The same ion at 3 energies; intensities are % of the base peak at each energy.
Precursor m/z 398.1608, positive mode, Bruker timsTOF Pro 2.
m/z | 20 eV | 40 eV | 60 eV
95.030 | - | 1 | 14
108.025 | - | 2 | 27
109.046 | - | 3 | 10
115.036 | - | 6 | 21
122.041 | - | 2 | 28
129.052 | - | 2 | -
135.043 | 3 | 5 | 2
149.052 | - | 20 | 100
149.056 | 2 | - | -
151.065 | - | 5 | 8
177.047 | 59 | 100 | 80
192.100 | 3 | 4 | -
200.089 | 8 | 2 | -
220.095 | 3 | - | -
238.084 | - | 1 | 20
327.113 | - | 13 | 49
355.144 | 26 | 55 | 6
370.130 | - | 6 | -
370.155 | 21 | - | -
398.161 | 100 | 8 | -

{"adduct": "[M+H]+", "formula": "C18H19F4N5O", "smiles": "Cc1nnnn1-c1ccc(C(=O)N2CCC(C(F)(F)F)C3(CCC3)C2)c(F)c1"}
